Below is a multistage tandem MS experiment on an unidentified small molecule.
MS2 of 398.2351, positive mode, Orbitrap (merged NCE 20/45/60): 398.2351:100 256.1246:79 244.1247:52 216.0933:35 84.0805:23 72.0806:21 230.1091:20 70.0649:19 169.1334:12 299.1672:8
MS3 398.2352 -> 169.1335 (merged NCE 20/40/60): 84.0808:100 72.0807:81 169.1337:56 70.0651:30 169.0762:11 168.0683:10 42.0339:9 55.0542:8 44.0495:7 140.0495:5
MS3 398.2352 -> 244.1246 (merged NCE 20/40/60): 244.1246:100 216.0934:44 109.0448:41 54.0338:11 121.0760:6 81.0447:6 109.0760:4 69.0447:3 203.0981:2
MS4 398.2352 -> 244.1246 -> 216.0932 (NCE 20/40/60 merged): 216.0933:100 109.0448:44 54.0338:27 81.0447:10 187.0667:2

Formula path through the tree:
C22H29FN5O+ -(C13H12FN3)-> C9H17N2O+
C22H29FN5O+ -(C8H14N2O)-> C14H15FN3+ -(C2H4)-> C12H11FN3+
Question: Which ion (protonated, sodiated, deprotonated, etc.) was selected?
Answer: [M+H]+
Question: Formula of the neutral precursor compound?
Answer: C22H28FN5O
Question: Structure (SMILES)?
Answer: C1CCN(CC(=O)N2CCCC2)CCN1c1ccnc(Cc2ccc(F)cc2)n1
